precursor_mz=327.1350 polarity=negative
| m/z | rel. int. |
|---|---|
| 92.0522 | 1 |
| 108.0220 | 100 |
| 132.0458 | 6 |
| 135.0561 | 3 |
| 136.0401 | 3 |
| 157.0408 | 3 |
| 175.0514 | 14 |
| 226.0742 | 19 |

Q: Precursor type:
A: [M-H]-
Q: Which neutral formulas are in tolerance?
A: C18H20N2O4 (-0.1 ppm), C12H25ClN2O6 (+6.6 ppm), C9H25N6O3PS (-7.2 ppm), C8H19ClF2N10 (-8.5 ppm); 53 CHNOPSFCl formulas within 10 ppm
Q: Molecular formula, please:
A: C18H20N2O4
Q: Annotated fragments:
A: 175.0514 C9H7N2O2-, 136.0401 C7H6NO2-, 135.0561 C7H7N2O-, 132.0458 C8H6NO-, 108.0220 C6H4O2-
Q: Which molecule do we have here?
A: 4-[2-(4-propoxyphenoxy)acetamido]benzamide
Q: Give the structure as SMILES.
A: CCCOc1ccc(OCC(=O)Nc2ccc(C(N)=O)cc2)cc1
Q: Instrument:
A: Bruker timsTOF Pro 2
Q: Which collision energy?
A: 40 eV
Q: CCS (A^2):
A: 191.1
